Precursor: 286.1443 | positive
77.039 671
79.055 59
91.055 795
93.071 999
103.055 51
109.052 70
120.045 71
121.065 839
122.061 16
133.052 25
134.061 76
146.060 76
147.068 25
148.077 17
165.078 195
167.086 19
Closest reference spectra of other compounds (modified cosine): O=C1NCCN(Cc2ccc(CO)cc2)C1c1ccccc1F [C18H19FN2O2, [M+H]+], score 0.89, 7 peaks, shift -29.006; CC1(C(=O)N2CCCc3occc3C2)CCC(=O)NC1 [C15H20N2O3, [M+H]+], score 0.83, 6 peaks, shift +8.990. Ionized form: [M+H]+. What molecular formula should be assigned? C17H19NO3. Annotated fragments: 121.065 C8H9O+; 93.071 C7H9+; 91.055 C7H7+. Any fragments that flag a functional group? 91.055 = benzyl/tropylium; 77.039 = phenyl. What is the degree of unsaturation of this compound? 9. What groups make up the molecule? alcohol, aniline nitrogen, benzene ring. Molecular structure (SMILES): c1cccc2c1N(Cc1ccc(CO)cc1)CC(CO)O2. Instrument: Bruker timsTOF Pro 2. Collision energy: 40 eV. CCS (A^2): 166.8.
